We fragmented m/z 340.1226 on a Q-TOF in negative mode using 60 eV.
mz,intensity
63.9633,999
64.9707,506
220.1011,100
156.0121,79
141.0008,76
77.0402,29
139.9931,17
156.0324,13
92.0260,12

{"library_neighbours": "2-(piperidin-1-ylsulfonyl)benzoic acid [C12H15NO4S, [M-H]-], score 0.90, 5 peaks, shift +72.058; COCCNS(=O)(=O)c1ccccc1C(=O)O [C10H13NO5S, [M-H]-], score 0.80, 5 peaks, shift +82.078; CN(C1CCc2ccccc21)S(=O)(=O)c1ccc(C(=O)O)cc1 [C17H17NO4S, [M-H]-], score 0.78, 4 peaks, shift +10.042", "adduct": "[M-H]-", "neutral_mass": "341.1297", "candidate_formulas": "C16H23NO5S (+0.5 ppm), C12H14F3N9 (-7.5 ppm), C12H25ClN3O4P (+8.1 ppm); 52 CHNOPSFCl formulas within 10 ppm", "formula": "C16H23NO5S", "smiles": "c1cc(C(=O)O)cc(S(=O)(=O)N2CCCC(OCCC)CC2)c1"}
